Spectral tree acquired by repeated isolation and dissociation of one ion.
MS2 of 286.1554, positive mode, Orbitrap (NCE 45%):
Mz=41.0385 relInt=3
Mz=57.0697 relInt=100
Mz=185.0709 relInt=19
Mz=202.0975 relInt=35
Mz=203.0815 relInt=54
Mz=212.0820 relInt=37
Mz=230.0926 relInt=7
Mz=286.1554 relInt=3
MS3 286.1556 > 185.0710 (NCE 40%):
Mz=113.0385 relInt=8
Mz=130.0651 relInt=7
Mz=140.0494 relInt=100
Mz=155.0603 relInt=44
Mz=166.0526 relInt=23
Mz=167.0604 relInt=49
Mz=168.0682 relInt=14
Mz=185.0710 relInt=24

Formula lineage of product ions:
C16H20N3O2+ -(C5H11NO)-> C11H9N2O+
Question: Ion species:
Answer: [M+H]+
Question: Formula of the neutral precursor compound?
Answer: C16H19N3O2
Question: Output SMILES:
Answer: CC(C)(C)C(=O)Nc1ccc(-c2cc(CO)ccn2)cn1
Question: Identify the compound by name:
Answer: N-[4-(hydroxymethyl)-[2,3'-bipyridin]-6'-yl]-2,2-dimethylpropanamide
